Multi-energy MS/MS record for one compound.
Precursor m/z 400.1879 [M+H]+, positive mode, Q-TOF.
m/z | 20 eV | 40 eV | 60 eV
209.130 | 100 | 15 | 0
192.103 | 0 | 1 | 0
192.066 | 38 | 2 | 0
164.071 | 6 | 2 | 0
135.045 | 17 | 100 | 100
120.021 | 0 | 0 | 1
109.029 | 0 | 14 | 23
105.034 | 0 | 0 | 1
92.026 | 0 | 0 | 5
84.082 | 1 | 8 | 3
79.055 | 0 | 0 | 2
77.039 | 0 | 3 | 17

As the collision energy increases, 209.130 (C11H17N2O2+) gives way to 135.045 (C8H7O2+) as the dominant ion.
Q: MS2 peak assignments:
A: 209.130 C11H17N2O2+; 192.066 C10H10NO3+; 135.045 C8H7O2+; 109.029 C6H5O2+; 77.039 C6H5+
Q: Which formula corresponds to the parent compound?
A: C21H25N3O5
Q: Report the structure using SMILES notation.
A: COc1ccccc1C(=O)NCC(=O)N1CCC(NC(=O)c2ccoc2C)CC1
